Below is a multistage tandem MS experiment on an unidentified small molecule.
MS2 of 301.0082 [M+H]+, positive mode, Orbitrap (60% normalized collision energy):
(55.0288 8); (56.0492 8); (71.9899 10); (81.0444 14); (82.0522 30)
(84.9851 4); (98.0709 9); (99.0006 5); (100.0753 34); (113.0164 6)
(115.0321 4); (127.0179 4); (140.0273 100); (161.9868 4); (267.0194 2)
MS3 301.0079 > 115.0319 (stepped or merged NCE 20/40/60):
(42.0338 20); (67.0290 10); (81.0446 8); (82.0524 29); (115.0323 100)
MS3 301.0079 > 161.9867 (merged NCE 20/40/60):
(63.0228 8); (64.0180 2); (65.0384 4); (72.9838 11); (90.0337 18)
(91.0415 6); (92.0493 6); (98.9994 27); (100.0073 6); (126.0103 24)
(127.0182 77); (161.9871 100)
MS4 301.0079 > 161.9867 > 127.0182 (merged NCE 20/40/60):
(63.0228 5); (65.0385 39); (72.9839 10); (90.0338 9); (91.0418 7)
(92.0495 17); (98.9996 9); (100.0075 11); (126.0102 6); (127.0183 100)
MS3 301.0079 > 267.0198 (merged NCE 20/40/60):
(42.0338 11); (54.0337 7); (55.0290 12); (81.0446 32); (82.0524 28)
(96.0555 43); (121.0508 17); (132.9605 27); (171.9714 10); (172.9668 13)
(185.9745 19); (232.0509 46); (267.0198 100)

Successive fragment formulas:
C11H11Cl2N4S+ -(C7H4Cl2N2)-> C4H7N2S+
C11H11Cl2N4S+ -(C5H5N3S)-> C6H6Cl2N+ -(Cl)-> C6H6ClN+
C11H11Cl2N4S+ -(H2S)-> C11H9Cl2N4+
FORMULA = C11H10Cl2N4S
SMILES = Cc1cc2n(n1)SC(Nc1cc(Cl)ccc1Cl)N2
